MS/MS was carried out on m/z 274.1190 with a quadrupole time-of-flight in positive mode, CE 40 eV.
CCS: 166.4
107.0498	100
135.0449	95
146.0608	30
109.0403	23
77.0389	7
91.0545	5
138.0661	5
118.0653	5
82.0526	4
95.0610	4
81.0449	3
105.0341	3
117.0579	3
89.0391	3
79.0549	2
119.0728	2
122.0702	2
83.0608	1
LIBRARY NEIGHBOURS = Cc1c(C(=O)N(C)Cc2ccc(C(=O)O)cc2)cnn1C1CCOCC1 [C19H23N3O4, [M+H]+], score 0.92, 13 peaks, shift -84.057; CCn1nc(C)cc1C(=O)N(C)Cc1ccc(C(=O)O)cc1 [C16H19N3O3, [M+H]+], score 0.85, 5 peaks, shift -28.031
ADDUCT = [M+H]+
NEUTRAL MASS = 273.1113
FORMULA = C14H15N3O3
PRECURSOR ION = C14H16N3O3+
SMILES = CN(Cc1ccc(C(=O)O)cc1)C(=O)c1ccnn1C
